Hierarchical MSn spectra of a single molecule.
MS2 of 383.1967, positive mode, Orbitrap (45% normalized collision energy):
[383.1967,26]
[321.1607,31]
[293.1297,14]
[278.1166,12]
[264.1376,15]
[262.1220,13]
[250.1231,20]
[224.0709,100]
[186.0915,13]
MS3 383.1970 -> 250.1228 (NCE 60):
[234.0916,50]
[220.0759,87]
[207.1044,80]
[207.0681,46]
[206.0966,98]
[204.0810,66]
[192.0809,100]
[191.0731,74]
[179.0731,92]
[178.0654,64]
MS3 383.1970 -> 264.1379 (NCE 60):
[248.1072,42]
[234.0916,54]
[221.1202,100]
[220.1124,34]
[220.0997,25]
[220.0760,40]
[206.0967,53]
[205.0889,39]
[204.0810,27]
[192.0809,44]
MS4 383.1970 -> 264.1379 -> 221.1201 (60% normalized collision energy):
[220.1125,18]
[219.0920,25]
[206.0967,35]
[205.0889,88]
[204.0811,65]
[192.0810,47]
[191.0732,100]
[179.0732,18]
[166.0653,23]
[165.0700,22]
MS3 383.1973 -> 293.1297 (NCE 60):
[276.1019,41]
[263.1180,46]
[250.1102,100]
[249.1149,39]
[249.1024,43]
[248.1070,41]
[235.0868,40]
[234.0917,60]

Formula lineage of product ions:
C22H27N2O4+ -(C5H11NO3)-> C17H16NO+
C22H27N2O4+ -(C4H9NO3)-> C18H18NO+ -(C2H3O)-> C16H15N+
C22H27N2O4+ -(C4H10O2)-> C18H17N2O2+
Which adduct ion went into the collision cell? [M+H]+
Proposed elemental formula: C22H26N2O4
Which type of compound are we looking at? Alkaloids and derivatives > Corynanthean-type alkaloids
Best-matching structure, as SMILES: CC=C1CN2CCC34C(=Nc5ccc(OC)cc53)C2CC1C4(CO)C(=O)OC
Any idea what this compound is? Nerbobscurine
